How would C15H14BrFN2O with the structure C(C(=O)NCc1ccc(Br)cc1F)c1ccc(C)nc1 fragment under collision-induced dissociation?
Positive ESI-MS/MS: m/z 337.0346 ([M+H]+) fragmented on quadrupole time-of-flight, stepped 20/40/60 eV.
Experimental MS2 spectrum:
	(79.054, 78)
	(92.050, 101)
	(106.066, 390)
	(107.073, 825)
	(134.061, 716)
	(337.035, 999)
